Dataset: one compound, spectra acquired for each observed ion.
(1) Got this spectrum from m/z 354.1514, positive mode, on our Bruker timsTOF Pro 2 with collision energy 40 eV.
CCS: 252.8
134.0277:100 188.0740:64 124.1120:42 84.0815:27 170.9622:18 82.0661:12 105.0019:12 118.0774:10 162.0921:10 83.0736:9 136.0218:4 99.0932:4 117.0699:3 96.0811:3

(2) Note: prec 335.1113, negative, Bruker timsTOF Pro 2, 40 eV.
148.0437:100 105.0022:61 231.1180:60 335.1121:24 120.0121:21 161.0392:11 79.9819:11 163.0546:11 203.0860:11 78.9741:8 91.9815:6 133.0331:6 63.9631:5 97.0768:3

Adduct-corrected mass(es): 336.1176 from 354.1514 as [M+NH4]+, 336.1186 from 335.1113 as [M-H]-.
Q: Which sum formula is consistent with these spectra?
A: C13H24N2O4S2
Q: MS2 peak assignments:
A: from the [M-H]- precursor, 231.1180 C10H19N2O2S-; 161.0392 C5H9N2O2S-; 148.0437 C5H10NO2S-; 120.0121 C3H6NO2S-; 105.0022 C3H5O2S-
Q: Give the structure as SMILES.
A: O=S(=O)(CC1CCC1)NC1CCCN(S(=O)(=O)C2CC2)C1
